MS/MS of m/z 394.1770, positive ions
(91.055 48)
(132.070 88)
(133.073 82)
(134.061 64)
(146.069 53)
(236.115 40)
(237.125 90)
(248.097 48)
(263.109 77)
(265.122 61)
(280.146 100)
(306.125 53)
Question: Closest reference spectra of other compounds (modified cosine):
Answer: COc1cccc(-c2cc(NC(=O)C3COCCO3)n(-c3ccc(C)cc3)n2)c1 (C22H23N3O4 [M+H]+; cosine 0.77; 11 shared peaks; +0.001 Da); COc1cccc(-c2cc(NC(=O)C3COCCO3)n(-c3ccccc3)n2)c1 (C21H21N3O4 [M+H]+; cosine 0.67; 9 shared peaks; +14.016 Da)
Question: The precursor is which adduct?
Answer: [M+H]+
Question: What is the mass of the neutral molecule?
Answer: 393.1689
Question: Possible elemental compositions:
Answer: C16H29Cl2N5O2 (-0.3 ppm), C22H23N3O4 (+2.2 ppm), C18H27F3NO3P (+4.2 ppm), C25H25ClFN (+9.6 ppm); 100 CHNOPSFCl formulas within 10 ppm
Question: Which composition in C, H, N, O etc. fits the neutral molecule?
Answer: C22H23N3O4
Question: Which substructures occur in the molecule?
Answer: amide, methoxy, benzene ring, pyrazole
Question: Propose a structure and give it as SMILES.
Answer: n1c(-c2ccc(OC)cc2)cc(NC(=O)C2COCCO2)n1-c1cccc(C)c1
Question: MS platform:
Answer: Bruker timsTOF Pro 2
Question: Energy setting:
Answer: 60 eV
Question: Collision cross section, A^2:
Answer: 201.8
